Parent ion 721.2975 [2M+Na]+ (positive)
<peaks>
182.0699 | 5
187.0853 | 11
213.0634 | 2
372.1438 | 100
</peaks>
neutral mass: 349.1539
formula: C19H19N5O2
smiles: O=C(CCNC(=O)Nc1ccn(-c2ccccc2)n1)Nc1ccccc1
instrument: Bruker timsTOF Pro 2
collision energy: 20/40/60 eV combined
ccs: 274.3
